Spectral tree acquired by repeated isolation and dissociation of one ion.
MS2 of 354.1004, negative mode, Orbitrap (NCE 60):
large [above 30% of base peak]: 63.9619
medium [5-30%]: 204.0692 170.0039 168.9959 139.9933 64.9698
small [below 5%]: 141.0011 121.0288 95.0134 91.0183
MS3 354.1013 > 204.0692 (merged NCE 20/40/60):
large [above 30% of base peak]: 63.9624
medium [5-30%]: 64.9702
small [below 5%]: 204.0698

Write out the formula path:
C16H20NO6S- -(C8H6O3)-> C8H14NO3S-
ADDUCT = [M-H]-
FORMULA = C16H21NO6S
SMILES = COc1cc(C(=O)O)ccc1S(=O)(=O)N(CC1CCOC1)C1CC1
